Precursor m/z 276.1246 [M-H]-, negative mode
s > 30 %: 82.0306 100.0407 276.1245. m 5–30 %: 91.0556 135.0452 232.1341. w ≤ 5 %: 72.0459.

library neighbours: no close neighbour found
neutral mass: 277.1314
candidate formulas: C15H19NO4 (+1.7 ppm), C12H20FNO5 (-2.4 ppm), C10H20ClN5O2 (+4.8 ppm), C15H20ClN3 (-9.7 ppm); 15 CHNOPSFCl formulas within 10 ppm
formula: C15H19NO4
precursor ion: C15H18NO4-
fragments: 232.1341 C14H18NO2-, 135.0452 C8H7O2-, 100.0407 C4H6NO2-, 91.0556 C7H7-, 82.0306 C4H4NO-, 72.0459 C3H6NO-
smiles: CCOC1CC1C(=O)NCCc1ccc(C(=O)O)cc1
instrument: Bruker timsTOF Pro 2
collision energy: 20/40/60 eV combined
ccs: 169.2
